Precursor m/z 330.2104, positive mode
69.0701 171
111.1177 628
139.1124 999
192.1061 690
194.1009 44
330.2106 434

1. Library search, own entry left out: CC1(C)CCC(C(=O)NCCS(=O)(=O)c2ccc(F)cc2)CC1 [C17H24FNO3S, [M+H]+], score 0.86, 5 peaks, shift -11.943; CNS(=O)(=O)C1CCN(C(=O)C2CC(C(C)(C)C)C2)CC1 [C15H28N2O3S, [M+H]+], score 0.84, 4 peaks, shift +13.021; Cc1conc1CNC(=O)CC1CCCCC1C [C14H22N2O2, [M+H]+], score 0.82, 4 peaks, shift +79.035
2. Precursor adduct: [M+H]+
3. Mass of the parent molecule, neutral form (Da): 329.2025
4. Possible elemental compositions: C17H31NO3S (+2.0 ppm), C17H28FNO4 (+8.8 ppm), C12H29F2N5OS (-9.0 ppm), C15H30F3NOS (+9.4 ppm), C14H27N5O4 (-9.7 ppm); 15 CHNOPSFCl formulas within 10 ppm
5. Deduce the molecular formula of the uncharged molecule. C17H31NO3S
6. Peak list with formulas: 192.1061 C8H18NO2S+; 139.1124 C9H15O+; 111.1177 C8H15+; 69.0701 C5H9+
7. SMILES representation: CCC1(CC)CN(C(=O)CC2CCCCCC2)CCS1(=O)=O
8. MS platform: Bruker timsTOF Pro 2
9. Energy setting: 20 eV
10. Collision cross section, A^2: 181.4
